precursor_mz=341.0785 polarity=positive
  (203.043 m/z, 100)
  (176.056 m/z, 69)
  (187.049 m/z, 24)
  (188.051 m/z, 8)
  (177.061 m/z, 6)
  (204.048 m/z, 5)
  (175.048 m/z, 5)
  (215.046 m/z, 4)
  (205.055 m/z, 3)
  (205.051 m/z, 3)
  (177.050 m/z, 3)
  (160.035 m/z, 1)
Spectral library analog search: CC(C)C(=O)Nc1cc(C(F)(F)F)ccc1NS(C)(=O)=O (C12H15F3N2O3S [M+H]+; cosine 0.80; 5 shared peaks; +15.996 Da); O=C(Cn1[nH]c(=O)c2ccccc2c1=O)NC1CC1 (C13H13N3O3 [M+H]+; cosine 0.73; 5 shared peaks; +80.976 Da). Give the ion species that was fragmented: [M+H]+. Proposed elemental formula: C12H15F3N2O4S. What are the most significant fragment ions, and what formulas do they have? 203.043 C8H6F3N2O+, 187.049 C8H6F3N2+, 175.048 C7H6F3N2+. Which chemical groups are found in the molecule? amide; methoxy; aniline nitrogen; sulfonamide; benzene ring; trifluoromethyl. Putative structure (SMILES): COC(C)C(=O)Nc1cc(C(F)(F)F)ccc1NS(C)(=O)=O. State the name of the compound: N-[2-methanesulfonamido-5-(trifluoromethyl)phenyl]-2-methoxypropanamide. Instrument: Bruker timsTOF Pro 2. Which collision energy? 40 eV. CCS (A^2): 169.7.
